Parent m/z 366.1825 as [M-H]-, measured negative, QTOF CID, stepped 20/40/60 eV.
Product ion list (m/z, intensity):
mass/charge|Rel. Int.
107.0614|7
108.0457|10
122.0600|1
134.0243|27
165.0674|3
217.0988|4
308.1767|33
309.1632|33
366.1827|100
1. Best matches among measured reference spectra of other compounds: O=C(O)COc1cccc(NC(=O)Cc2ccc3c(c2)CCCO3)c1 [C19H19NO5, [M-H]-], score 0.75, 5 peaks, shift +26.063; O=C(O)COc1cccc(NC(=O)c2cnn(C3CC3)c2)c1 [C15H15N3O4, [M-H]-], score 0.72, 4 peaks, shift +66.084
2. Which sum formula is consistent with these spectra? C21H25N3O3
3. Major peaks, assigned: 309.1632 C19H21N2O2-; 308.1767 C19H22N3O-; 134.0243 C7H4NO2-
4. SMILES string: NC(=O)COc1cccc(NC(=O)C2CCN(Cc3ccccc3)CC2)c1
5. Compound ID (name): 1-benzyl-N-[3-(carbamoylmethoxy)phenyl]piperidine-4-carboxamide
